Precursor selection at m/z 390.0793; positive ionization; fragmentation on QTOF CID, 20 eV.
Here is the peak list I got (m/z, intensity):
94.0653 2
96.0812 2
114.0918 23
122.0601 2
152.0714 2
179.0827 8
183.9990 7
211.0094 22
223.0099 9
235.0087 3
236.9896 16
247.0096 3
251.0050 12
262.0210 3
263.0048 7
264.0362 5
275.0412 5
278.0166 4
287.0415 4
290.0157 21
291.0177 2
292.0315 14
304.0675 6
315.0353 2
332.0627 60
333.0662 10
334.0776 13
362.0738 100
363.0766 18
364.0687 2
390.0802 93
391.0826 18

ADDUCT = [M+H]+
FORMULA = C17H16ClN5O2S
GROUPS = amide, benzene ring, thiazole, aryl chloride
SMILES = CC1(Cn2cc(C(=O)Nc3nc(-c4ccc(Cl)cc4)cs3)nn2)COC1
